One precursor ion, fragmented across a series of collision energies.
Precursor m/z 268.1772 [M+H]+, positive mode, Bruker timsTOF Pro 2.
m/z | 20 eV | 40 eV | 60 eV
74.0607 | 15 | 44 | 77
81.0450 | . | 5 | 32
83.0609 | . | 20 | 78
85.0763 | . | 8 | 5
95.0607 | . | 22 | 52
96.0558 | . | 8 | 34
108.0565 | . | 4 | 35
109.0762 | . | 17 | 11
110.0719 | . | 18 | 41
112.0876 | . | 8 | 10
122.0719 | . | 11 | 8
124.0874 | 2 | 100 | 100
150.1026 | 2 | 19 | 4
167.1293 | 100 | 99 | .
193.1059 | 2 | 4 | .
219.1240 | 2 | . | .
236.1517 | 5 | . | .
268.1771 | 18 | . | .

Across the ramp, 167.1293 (C8H15N4+) is the base peak at the low end and 124.0874 (C6H10N3+) at the high end.
Fragments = 167.1293 C8H15N4+, 150.1026 C8H12N3+, 124.0874 C6H10N3+, 122.0719 C6H8N3+, 112.0876 C5H10N3+, 110.0719 C5H8N3+, 109.0762 C6H9N2+, 108.0565 C5H6N3+
Formula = C12H21N5O2
Smiles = COCC(N)C(=O)N1CCN(c2cnn(C)c2)CC1
